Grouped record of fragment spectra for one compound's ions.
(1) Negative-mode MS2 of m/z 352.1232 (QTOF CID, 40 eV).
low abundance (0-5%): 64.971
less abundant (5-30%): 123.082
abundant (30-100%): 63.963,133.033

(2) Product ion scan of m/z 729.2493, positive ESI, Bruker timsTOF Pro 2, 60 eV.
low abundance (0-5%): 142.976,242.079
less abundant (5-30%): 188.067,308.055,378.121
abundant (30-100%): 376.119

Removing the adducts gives 353.1305 from 352.1232 as [M-H]-, 353.1300 from 729.2493 as [2M+Na]+.
formula: C17H23NO5S
fragments: from the [M-H]- precursor, 133.033 C5H9O2S-, 123.082 C8H11O-, 64.971 HO2S-, 63.963 O2S-
name: 3-(cyclopentanesulfonyl)-N-(3,4-dihydro-2H-1,5-benzodioxepin-7-yl)propanamide
smiles: O=C(CCS(=O)(=O)C1CCCC1)Nc1ccc2c(c1)OCCCO2
